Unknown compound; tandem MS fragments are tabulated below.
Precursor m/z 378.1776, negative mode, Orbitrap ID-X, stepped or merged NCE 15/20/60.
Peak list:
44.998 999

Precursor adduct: [M+HCOO]-. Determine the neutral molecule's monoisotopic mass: 333.1801. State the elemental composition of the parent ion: C17H24N5O5-. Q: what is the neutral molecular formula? C16H23N5O3. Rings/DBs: 8. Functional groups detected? alcohol, imidazole, pyrimidine. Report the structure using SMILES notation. Cc1cn2c3c(=O)n(CCC(C)C)c(=O)n(C)c3nc2n1CCO.
